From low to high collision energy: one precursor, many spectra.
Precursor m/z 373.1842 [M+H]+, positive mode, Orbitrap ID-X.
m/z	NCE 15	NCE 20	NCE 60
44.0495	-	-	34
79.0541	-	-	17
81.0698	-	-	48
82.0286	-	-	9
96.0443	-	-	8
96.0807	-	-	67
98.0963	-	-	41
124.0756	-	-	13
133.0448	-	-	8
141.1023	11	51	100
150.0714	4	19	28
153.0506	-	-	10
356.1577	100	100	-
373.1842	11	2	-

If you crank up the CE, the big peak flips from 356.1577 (C17H21F3N3O2+) to 141.1023 (C7H13N2O+).
Formula	C17H23F3N4O2
Smiles	NC(=O)NCC1CCCN(C(=O)NCCc2ccccc2C(F)(F)F)C1
